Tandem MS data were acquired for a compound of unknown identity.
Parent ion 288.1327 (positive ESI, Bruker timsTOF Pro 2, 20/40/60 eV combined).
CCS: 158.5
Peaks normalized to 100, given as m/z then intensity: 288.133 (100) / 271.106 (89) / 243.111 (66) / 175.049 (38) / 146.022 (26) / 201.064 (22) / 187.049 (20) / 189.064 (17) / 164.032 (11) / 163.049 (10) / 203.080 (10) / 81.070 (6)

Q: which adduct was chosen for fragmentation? [M+H]+. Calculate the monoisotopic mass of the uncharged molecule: 287.1245. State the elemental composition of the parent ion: C13H17F3N3O+. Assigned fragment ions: 271.106 C13H14F3N2O+; 243.111 C12H14F3N2+; 175.049 C7H6F3N2+. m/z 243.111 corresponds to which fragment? C12H14F3N2+. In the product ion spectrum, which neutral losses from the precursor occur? H3N (ammonia) to 271.106; CH3NO (formamide (or NH3 + CO)) to 243.111. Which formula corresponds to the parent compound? C13H16F3N3O. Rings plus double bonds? 6. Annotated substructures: amide; pyridine; piperidine; trifluoromethyl. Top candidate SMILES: CC1CCC(C(N)=O)CN1c1cc(C(F)(F)F)ccn1.
